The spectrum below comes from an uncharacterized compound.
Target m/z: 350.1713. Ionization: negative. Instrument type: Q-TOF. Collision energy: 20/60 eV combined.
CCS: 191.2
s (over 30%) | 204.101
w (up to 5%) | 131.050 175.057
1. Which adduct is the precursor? [M+HCOO]-
2. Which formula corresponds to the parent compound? C16H23N3O3
3. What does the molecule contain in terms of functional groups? amide, urea, benzene ring
4. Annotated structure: CCOc1ccc(CC(CNC(=O)NC2CC2)C(N)=O)cc1
5. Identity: 3-[(cyclopropylcarbamoyl)amino]-2-[(4-ethoxyphenyl)methyl]propanamide
